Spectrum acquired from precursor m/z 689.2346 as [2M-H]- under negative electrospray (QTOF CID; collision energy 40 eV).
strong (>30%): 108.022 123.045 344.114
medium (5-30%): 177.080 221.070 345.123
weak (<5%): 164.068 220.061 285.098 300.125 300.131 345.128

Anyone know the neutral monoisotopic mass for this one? 345.1212
Precursor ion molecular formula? C36H37N2O12-
Formula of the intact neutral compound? C18H19NO6
Identify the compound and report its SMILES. COc1ccccc1OCc1ccc(C(=O)N2CCCC2C(=O)O)o1
